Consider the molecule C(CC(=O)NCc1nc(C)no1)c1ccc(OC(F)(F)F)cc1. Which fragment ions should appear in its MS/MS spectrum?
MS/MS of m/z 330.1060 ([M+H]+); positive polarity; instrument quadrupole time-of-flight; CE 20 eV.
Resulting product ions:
330.1058 10
312.0953 6
217.0476 11
189.0527 73
175.0370 69
114.0664 100
85.0394 10
CCS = 165.4
